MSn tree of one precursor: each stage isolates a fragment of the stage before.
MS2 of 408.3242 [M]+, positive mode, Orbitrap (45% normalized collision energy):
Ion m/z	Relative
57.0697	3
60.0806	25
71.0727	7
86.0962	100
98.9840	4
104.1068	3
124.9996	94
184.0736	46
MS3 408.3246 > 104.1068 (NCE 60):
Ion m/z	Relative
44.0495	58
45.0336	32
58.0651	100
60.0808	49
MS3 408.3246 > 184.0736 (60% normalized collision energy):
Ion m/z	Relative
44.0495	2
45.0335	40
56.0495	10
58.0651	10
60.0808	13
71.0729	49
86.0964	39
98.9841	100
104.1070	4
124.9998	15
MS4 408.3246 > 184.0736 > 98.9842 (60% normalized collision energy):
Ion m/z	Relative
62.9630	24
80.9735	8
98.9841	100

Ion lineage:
C21H47NO4P+ -(C16H33O3P)-> C5H14NO+
C21H47NO4P+ -(C16H32)-> C5H15NO4P+ -(C5H11N)-> H4O4P+
Formula: C21H47NO4P+
Name: Miltefosine
Smiles: CCCCCCCCCCCCCCCCOP(=O)(O)OCC[N+](C)(C)C
Reported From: Xenorhabdus nematophila, Carica papaya
